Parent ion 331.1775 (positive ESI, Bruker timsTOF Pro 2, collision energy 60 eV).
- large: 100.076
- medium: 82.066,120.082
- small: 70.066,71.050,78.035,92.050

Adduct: [M+H]+
Formula: C17H22N4O3
Smiles: O=C(NCCCc1ccccn1)c1coc(CN2CCC(O)C2)n1
